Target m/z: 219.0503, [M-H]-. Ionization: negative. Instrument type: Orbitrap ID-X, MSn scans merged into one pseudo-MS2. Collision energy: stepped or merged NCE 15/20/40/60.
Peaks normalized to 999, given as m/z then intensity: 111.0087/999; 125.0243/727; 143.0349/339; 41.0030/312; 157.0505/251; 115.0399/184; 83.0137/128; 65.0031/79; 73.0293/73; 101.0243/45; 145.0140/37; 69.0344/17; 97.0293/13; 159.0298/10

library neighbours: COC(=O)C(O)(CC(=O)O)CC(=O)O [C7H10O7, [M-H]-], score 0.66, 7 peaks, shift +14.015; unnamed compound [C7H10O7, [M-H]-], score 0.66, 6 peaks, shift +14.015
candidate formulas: C9H11ClF2N2 (-1.4 ppm), C7H7F3N4O (+1.7 ppm), C9H13FO3S (+2.9 ppm), C8H12O7 (-3.3 ppm); 5 CHNOPSFCl formulas within 5 ppm
formula: C8H12O7
class: Tricarboxylic acids and derivatives
smiles: COC(=O)CC(O)(CC(=O)O)C(=O)OC
name: dimethyl
